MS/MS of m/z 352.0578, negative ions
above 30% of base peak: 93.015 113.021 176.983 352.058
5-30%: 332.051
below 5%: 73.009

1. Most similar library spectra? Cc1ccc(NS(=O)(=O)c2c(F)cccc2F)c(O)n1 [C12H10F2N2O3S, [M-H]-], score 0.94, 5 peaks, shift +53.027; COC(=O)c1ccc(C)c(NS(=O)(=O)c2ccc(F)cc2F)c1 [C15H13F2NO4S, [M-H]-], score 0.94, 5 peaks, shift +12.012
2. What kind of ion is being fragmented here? [M-H]-
3. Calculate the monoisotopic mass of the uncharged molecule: 353.0646
4. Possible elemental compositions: C17H17ClFNO2S (-0.5 ppm), C15H13F2N3O3S (+1.4 ppm), C20H10F3NO2 (-3.6 ppm), C10H22ClFNO5PS (+6.2 ppm), C10H16N3O9P (+7.5 ppm); 123 CHNOPSFCl formulas within 10 ppm
5. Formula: C15H13F2N3O3S
6. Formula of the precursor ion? C15H12F2N3O3S-
7. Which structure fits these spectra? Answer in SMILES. Cc1ccc(-c2n[nH]c(NS(=O)(=O)c3cc(F)ccc3F)c2C)o1
8. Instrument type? Bruker timsTOF Pro 2
9. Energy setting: 20/40/60 eV combined
10. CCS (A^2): 178.4
